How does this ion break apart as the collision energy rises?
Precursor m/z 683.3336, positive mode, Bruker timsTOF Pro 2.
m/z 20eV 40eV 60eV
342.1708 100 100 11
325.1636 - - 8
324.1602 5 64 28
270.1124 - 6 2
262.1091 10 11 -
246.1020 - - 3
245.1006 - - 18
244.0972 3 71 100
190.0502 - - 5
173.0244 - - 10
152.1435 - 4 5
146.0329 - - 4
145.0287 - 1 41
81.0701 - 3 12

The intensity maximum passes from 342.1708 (C20H24NO4+) at low energy to 244.0972 (C14H14NO3+) at high energy.
1. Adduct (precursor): [2M+H]+
2. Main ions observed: 342.1708 C20H24NO4+, 324.1602 C20H22NO3+, 262.1091 C14H16NO4+, 244.0972 C14H14NO3+, 173.0244 C10H5O3+, 145.0287 C9H5O2+, 81.0701 C6H9+
3. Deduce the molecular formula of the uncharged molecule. C20H23NO4
4. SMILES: CC1(C)CN(C(=O)c2cc3ccccc3c(=O)o2)CC2(CCCC2)O1
5. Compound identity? 3-{7,7-dimethyl-6-oxa-9-azaspiro[4.5]decane-9-carbonyl}-1H-isochromen-1-one
